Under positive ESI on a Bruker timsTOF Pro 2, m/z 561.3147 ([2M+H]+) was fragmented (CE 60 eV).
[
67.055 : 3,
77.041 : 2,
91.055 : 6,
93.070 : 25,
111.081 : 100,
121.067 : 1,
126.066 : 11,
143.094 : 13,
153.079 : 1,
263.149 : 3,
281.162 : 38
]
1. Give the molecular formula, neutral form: C13H20N4O3
2. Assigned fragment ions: 281.162 C13H21N4O3+; 111.081 C7H11O+; 93.070 C7H9+
3. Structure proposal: O=C(NCCCc1nc(=O)[nH][nH]1)C1OCC2CCCC21
